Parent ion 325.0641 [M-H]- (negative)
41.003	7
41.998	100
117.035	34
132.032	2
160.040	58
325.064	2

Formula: C17H14N2O3S
Precursor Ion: C17H13N2O3S-
Fragments: 160.040 C9H6NO2-; 117.035 C8H5O-; 41.998 CNO-
Groups: amide, methoxy, aniline nitrogen, benzene ring, furan
Smiles: COc1cccc(NC(=S)NC(=O)c2cc3ccccc3o2)c1
Instrument: Orbitrap ID-X, MSn scans merged into one pseudo-MS2
Collision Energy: merged NCE 15/20/40/60
